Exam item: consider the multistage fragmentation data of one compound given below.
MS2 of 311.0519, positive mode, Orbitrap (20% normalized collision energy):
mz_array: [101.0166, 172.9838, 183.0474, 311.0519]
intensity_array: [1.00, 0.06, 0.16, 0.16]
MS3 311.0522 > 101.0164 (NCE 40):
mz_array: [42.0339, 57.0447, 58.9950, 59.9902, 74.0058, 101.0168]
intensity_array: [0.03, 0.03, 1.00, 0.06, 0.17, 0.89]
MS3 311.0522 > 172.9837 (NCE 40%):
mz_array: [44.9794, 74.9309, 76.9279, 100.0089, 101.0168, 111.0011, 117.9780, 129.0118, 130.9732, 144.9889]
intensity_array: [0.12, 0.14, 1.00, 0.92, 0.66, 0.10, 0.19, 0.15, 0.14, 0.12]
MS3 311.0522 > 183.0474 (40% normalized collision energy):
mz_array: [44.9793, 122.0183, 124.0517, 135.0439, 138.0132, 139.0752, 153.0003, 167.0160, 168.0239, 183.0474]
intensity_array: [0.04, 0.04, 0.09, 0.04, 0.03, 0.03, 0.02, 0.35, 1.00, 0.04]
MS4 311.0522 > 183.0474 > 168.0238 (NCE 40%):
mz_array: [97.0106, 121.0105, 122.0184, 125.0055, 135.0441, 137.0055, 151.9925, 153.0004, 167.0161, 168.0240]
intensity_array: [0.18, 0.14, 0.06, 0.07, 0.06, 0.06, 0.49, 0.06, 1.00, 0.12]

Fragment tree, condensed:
C13H15N2O3S2+ -(C10H10O3S)-> C3H5N2S+
C13H15N2O3S2+ -(C8H10O2)-> C5H5N2OS2+
C13H15N2O3S2+ -(C4H4N2OS)-> C9H11O2S+ -(CH3)-> C8H8O2S+
Question: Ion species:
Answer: [M+H]+
Question: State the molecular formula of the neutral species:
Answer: C13H14N2O3S2
Question: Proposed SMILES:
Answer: c1(OC)c(OC)cccc1SCC(=O)Nc1nccs1
